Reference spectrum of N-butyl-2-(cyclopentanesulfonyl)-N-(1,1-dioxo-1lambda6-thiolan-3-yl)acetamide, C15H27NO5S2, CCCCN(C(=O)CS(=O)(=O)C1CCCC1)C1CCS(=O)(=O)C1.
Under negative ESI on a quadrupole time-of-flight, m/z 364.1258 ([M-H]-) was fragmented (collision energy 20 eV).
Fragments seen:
# mz|rel. int.|Ion
78.987|0.10|CH3O2S-
147.049|1.00|C6H11O2S-
190.090|0.03|C8H16NO2S-
246.117|0.43|C11H20NO3S-
Collision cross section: 189.3
